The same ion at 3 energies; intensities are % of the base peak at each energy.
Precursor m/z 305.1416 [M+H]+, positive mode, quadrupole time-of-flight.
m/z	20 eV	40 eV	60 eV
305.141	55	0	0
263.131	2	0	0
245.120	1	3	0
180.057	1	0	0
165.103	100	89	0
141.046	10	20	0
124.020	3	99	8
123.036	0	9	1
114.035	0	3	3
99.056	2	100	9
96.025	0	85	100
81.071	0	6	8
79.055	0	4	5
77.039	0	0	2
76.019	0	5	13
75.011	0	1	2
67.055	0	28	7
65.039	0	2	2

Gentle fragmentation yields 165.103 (C9H13N2O+) as the main ion, while stronger fragmentation makes 96.025 (C5H3FN+) the main ion.
{"fragments": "165.103 C9H13N2O+, 141.046 C6H6FN2O+, 124.020 C6H3FNO+, 99.056 C4H7N2O+, 96.025 C5H3FN+, 67.055 C5H7+", "formula": "C15H17FN4O2", "smiles": "o1c(C)nnc1CC1CCC(NC(=O)c2ncccc2F)C1"}
